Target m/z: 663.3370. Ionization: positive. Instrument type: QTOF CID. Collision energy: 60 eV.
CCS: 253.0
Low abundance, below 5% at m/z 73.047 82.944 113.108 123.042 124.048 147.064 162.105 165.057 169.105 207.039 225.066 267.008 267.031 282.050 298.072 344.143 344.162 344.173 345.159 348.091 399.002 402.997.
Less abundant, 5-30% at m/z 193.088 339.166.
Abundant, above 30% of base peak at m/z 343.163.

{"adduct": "[2M+Na]+", "neutral_mass": "320.1736", "formula": "C17H24N2O4", "fragments": "343.163 C17H24N2NaO4+; 225.066 C13H9N2O2+; 193.088 C11H13O3+", "smiles": "CCOc1ccc(C(=O)NC2CCC(=O)N(C)C2)cc1OCC"}
